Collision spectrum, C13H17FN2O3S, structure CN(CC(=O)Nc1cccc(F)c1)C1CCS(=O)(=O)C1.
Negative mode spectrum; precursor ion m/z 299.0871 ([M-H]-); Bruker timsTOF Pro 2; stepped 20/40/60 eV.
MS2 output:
Tall: m/z 110.0413, 181.0784
Short: m/z 63.9626, 90.0354, 150.0366, 299.0892
